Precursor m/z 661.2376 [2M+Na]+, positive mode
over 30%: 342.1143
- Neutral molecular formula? C17H21NO3S
- Instrument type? Bruker timsTOF Pro 2
- Energy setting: 20 eV
- Collision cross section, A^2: 246.1
